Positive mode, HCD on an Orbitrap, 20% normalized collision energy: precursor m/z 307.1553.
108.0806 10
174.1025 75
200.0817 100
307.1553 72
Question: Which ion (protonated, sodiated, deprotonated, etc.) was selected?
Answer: [M+H]+
Question: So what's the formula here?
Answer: C18H18N4O
Question: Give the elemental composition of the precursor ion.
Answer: C18H19N4O+
Question: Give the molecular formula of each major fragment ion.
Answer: 200.0817 C11H10N3O+; 174.1025 C10H12N3+; 108.0806 C7H10N+
Question: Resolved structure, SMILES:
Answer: Cc1ccc(NC(=O)Nc2cc(C)nn2-c2ccccc2)cc1
